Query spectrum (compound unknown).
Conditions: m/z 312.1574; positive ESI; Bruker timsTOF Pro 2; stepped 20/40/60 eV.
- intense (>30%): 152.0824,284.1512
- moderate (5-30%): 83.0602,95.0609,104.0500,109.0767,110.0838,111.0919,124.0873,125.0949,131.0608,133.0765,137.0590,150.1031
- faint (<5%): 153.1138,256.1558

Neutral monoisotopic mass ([M+H]+): 312.1574 - 1.0073 = 311.1501 Da
Accurate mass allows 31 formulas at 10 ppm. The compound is C15H17N7O (+2.1 ppm, 11 rings plus double bonds).
Explained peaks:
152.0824 C7H10N3O+, loss of C8H8N4
150.1031 C8H12N3+, loss of C7H6N4O
124.0873 C6H10N3+, loss of C9H8N4O
111.0919 C6H11N2+, loss of C9H7N5O
110.0838 C6H10N2+, loss of C9H8N5O
109.0767 C6H9N2+, loss of C9H9N5O
95.0609 C5H7N2+, loss of C10H11N5O
Identified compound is 2-(5-phenyl-2H-1,2,3,4-tetrazol-2-yl)-N-(1,3,5-trimethyl-1H-pyrazol-4-yl)acetamide; C15H17N7O; Cc1nn(C)c(C)c1NC(=O)Cn1nnc(-c2ccccc2)n1
